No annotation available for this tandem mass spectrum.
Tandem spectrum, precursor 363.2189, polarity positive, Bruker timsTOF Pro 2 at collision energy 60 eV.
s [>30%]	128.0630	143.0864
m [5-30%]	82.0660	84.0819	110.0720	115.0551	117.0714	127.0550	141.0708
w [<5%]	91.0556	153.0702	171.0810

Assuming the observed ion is [M+H]+, M is 363.2189 - 1.0073 = 362.2116 Da.
Taking C22H26N4O from the 36 candidates at 10 ppm (+2.7 ppm error, RDBE 12).
Identify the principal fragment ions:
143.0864 C11H11+, loss of C11H16N4O
128.0630 C10H8+, loss of C12H19N4O
127.0550 C10H7+, loss of C12H20N4O
115.0551 C9H7+, loss of C13H20N4O
110.0720 C5H8N3+, loss of C17H19NO
84.0819 C5H10N+, loss of C17H17N3O; tetrahydropyridinium (piperidine type)
82.0660 C5H8N+, loss of C17H19N3O
Structural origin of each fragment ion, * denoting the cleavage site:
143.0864 *C1CC12CCc1ccccc12
128.0630 *CC1(*)CCc2ccccc21
127.0550 *CC1(*)CCc2ccccc21
115.0551 *C1(*)CCc2ccccc21
So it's O=C(C1CC12CCc1ccccc12)N1CCC(n2ncc3c2CNC3)CC1, which fits C22H26N4O.
